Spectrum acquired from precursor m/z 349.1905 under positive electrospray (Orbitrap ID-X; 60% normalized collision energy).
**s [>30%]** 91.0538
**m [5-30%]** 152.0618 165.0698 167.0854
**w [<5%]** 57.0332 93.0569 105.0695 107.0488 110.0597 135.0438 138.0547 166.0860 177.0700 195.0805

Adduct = [M+H]+
Formula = C22H24N2O2
Smiles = CCOc1cccc(CNCc2ccccn2)c1OCc1ccccc1
